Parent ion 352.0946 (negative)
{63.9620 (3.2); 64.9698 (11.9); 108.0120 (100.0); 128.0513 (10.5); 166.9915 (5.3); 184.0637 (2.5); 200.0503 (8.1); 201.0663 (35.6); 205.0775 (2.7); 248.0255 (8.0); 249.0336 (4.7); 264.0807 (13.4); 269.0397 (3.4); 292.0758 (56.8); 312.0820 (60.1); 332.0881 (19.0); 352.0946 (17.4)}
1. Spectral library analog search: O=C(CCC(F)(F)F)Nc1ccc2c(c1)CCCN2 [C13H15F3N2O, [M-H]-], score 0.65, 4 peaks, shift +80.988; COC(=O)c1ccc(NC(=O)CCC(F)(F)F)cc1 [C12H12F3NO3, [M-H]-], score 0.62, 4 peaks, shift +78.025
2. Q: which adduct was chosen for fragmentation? [M-H]-
3. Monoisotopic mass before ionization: 353.1021
4. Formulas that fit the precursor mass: C11H20F5N3S2 (0.0 ppm), C13H18F3N3O3S (-0.6 ppm), C21H20ClNS (+3.9 ppm), C13H21ClF5NS (+4.4 ppm), C8H21F2N5O4S2 (+4.5 ppm); 43 CHNOPSFCl formulas within 5 ppm
5. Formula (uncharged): C13H18F3N3O3S
6. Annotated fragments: 312.0820 C13H15FN3O3S-; 292.0758 C13H14N3O3S-; 108.0120 C2H6NO2S-
7. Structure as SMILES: C(CC)(CC(F)(F)F)C(=O)Nc1ccc(S(=O)(=O)N(C)C)cn1
8. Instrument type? Orbitrap ID-X
9. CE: NCE 30
